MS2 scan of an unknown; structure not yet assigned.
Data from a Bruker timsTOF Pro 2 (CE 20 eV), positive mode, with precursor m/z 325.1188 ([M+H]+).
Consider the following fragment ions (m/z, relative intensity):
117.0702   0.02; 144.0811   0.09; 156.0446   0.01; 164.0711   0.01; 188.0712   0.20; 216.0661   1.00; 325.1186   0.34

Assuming [M+H]+, what neutral mass results? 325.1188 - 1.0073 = 324.1115 Da.
61 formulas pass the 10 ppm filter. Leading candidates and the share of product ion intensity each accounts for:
C11H16N8O2S -0.5 ppm, 100%
C18H16N2O4 +1.6 ppm, 100%
C15H17FN2O5 -1.9 ppm, 100%
C13H17ClN6O2 +4.2 ppm, 100%
Tie-break: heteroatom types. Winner C18H16N2O4 (+1.6 ppm, RDBE 12); runner-up C11H16N8O2S needs more element kinds.
Reading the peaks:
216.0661 C12H10NO3+, loss of C6H7NO
188.0712 C11H10NO2+, loss of C7H7NO2
144.0811 C10H10N+, loss of C8H7NO4
Confirmed: COC(=O)c1ccc(-c2nc(Cn3cccc(C)c3=O)co2)cc1 (C18H16N2O4).
